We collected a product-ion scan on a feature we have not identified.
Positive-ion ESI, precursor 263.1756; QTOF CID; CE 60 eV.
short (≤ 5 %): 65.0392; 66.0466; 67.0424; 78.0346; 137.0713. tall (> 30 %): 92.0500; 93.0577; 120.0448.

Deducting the [M+H]+ adduct from the precursor gives 263.1756 - 1.0073 = 262.1683 Da.
7 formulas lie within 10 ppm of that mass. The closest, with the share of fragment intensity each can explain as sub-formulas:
C15H22N2O2 +0.7 ppm, 100%
C8H22N8S -1.9 ppm, 75%
C10H23ClN6 +4.0 ppm, 24%
C8H19FN8O +6.6 ppm, 56%
Fragments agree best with C15H22N2O2, which has 6 rings plus double bonds and a +0.7 ppm error.
Fragment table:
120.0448 C7H6NO+, loss of C8H17NO
93.0577 C6H7N+, loss of C9H16NO2
92.0500 C6H6N+, loss of C9H17NO2
78.0346 C5H4N+, loss of C10H19NO2
67.0424 C4H5N+, loss of C11H18NO2
65.0392 C5H5+, loss of C10H18N2O2
Suggested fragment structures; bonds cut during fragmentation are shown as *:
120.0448 *C(=O)Cc1cccnc1
93.0577 *Cc1cccnc1
92.0500 *Cc1cccnc1
78.0346 *c1cccnc1
Annotation: CC1(C)CC(NC(=O)Cc2cccnc2)C(C)(C)O1, C15H22N2O2
